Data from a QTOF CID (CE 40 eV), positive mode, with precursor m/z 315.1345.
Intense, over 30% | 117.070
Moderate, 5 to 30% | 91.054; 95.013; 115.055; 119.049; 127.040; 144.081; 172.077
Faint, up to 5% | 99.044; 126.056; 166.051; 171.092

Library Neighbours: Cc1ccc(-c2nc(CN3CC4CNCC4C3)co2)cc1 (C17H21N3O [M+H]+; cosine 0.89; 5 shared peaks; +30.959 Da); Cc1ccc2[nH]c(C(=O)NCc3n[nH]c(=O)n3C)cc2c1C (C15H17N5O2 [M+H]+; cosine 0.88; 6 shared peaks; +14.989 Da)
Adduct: [M+H]+
Formula: C17H18N2O4
Precursor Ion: C17H19N2O4+
Smiles: COC(=O)C1(C(=O)NCc2coc(-c3ccc(C)cc3)n2)CC1
